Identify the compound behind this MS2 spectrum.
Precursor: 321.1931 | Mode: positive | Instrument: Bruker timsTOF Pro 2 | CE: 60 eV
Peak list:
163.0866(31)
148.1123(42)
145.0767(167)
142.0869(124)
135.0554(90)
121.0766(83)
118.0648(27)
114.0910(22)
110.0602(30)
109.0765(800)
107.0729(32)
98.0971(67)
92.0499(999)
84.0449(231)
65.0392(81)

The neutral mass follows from [M+H]+ as 321.1931 - 1.0073 = 320.1858 Da.
19 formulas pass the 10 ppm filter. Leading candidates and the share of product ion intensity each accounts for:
C16H24N4O3 +3.1 ppm, 91%
C10H25N8O2P +6.3 ppm, 87%
C9H21FN10O2 +7.9 ppm, 91%
C21H24N2O -9.5 ppm, 87%
Tie-break: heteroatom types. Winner C16H24N4O3 (+3.1 ppm, RDBE 7); runner-up C9H21FN10O2 needs more element kinds.
Fragment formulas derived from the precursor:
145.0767 C9H9N2+, loss of C7H16N2O3
142.0869 C7H12NO2+, loss of C9H13N3O
135.0554 C7H7N2O+, loss of C9H18N2O2
121.0766 C7H9N2+, loss of C9H16N2O3
109.0765 C6H9N2+, loss of C10H16N2O3
98.0971 C6H12N+, loss of C10H13N3O3
92.0499 C6H6N+, loss of C10H19N3O3
84.0449 C4H6NO+, loss of C12H19N3O2
65.0392 C5H5+, loss of C11H20N4O3
Fragment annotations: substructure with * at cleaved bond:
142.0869 *C(=O)N1CC(C)OC(C)C1
135.0554 *C(=O)Nc1ccc(C)cn1
109.0765 *Nc1ccc(C)cn1
92.0499 *c1ccc(C)cn1
Hence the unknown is c1(C)ccc(NC(=O)CCNC(=O)N2CC(C)OC(C)C2)nc1, corresponding to C16H24N4O3.
